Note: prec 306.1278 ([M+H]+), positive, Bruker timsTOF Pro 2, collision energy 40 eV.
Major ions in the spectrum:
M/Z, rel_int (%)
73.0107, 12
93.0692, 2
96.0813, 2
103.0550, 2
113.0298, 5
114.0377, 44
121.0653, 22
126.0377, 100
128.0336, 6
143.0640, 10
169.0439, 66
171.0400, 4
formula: C15H19N3O2S
smiles: n1cc(C)sc1CCNC(=O)NCCc1ccc(O)cc1
